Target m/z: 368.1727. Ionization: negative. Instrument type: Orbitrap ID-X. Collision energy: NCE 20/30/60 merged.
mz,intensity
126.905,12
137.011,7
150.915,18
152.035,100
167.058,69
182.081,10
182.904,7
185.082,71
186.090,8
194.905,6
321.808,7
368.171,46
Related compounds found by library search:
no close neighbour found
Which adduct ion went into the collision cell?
[M-H]-
Identify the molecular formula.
C19H23N5O3
Chemotaxonomic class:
Diazanaphthalenes / Benzodiazines
Molecular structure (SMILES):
n1c(N)nc(N)c2c(C)c(CNc3cc(OC)c(OC)c(OC)c3)ccc12
Common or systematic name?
trimetrexate
